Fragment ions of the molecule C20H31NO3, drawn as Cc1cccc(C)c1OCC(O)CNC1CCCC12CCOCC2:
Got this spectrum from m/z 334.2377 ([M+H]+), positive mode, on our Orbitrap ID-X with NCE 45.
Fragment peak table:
mz,intensity
56.050,23
67.054,17
69.070,7
74.060,37
79.054,19
93.070,36
95.086,100
109.101,6
121.101,7
135.080,11
161.096,16
196.133,15
